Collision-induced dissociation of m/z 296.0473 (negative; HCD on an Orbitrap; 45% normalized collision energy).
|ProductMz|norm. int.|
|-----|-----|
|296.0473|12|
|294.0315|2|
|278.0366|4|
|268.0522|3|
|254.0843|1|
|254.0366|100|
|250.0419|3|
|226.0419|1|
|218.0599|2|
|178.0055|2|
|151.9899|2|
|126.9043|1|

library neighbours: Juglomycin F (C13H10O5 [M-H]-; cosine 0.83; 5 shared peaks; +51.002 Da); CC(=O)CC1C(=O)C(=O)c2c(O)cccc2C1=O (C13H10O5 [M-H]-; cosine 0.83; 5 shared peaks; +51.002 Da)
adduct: [M-H]-
candidate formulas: C11H12F4NO2P (+1.3 ppm), C8H13F5NO3P (-2.5 ppm), C17H12ClNO2 (-3.6 ppm), C15H11ClF3N (+4.6 ppm); 28 CHNOPSFCl formulas within 5 ppm
formula: C17H12ClNO2
fragments: 278.0366 C17H9ClNO-; 254.0366 C15H9ClNO-
groups: ketone; benzene ring; pyridine; aryl chloride
smiles: CC(=O)c1c(-c2ccccc2)c2cc(Cl)ccc2[nH]c1=O
